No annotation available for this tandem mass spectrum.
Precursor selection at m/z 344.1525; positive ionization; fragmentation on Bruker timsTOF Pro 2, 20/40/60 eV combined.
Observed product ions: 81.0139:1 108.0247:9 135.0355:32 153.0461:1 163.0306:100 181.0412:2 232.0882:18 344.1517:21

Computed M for [M+H]+: 344.1525 - 1.0073 = 343.1452
50 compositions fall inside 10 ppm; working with C17H18FN5O2 (+2.2 ppm; RDBE 11).
How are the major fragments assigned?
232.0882 C12H11FN3O+, loss of C5H8N2O
163.0306 C8H4FN2O+, loss of C9H15N3O
135.0355 C7H4FN2+, loss of C10H15N3O2
Candidate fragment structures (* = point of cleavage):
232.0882 *C1CCCN1C(=O)c1cc(F)cc2[nH]cnc12
163.0306 *C(=O)c1cc(F)cc2[nH]cnc12
135.0355 *c1cc(F)cc2[nH]cnc12
We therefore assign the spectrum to CC(C)c1nc(C2CCCN2C(=O)c2cc(F)cc3[nH]cnc23)no1, a compound of formula C17H18FN5O2.
